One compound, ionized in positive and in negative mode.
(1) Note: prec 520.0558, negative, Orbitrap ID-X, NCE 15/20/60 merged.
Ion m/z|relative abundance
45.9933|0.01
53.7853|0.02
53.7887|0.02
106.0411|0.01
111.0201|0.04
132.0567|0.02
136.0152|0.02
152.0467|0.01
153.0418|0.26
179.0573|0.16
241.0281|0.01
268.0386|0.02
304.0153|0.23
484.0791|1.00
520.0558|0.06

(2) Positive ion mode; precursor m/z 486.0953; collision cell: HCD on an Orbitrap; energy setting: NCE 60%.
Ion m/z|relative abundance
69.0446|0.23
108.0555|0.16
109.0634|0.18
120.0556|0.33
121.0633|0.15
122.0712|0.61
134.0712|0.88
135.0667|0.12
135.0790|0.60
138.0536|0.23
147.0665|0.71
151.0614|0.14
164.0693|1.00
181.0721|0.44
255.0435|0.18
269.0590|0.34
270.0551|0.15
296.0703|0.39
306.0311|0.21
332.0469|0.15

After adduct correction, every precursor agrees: 485.0864 from 520.0558 as [M+Cl]-, 485.0880 from 486.0953 as [M+H]+.
1. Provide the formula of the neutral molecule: C20H17Cl2N9O2
2. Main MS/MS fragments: from the [M+H]+ precursor, 181.0721 C7H9N4O2+, 147.0665 C7H7N4+, 135.0790 C7H9N3+, 134.0712 C7H8N3+, 122.0712 C6H8N3+
3. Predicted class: Pyrimidines and pyrimidine derivatives
4. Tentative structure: n1c(NCCNc2ncc(-n3ccnc3)c(-c3ccc(Cl)cc3Cl)n2)ccc([N+](=O)[O-])c1N
